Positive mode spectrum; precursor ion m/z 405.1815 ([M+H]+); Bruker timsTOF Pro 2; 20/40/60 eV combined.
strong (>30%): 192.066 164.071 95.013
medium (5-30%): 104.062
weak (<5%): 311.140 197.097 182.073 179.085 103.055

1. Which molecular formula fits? C24H24N2O4
2. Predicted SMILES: C1CCN(C(=O)c2ccco2)C1C(=O)NCc1ccc(COc2ccccc2)cc1
